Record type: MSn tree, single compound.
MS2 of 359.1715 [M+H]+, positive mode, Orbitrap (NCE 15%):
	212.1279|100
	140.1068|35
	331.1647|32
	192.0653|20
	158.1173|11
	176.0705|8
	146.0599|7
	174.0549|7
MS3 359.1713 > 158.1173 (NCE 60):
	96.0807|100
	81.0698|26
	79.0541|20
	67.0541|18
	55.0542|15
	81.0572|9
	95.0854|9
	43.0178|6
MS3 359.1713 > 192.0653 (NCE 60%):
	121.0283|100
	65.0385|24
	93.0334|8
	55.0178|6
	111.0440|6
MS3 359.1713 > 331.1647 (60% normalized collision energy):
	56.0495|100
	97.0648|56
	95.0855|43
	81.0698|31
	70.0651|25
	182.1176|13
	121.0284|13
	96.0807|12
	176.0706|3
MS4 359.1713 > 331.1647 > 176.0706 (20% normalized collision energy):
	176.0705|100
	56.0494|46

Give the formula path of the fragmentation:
C18H23N4O4+ -(C10H7N3O2)-> C8H16NO2+
C18H23N4O4+ -(N2)-> C18H23N2O4+
{"formula": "C18H22N4O4", "smiles": "O=C(O)CCC1CCCN(C(=O)CCn2nnc3ccccc3c2=O)C1"}
